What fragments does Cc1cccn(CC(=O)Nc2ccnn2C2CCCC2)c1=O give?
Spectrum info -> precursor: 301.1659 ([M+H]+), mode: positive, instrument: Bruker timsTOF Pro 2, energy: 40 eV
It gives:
mass	152.119	150.056	122.061	94.066	92.050	84.056
I(rel)	7	58	100	9	42	31
ion	C8H14N3+	C8H8NO2+	C7H8NO+	C6H8N+	C6H6N+	C3H6N3+
CCS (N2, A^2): 168.7
